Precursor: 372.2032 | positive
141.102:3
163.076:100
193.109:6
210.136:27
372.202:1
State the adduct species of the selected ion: [M+H]+
Suggest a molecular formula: C19H25N5O3
Fragment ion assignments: 210.136 C9H16N5O+; 193.109 C9H13N4O+; 163.076 C10H11O2+; 141.102 C7H13N2O+
Candidate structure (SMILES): c1cnnn1CC1CCCN(C(=O)NC(C)c2ccc3c(c2)OCCO3)C1
Instrument: Bruker timsTOF Pro 2
Which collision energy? 20 eV
Collision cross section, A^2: 193.9
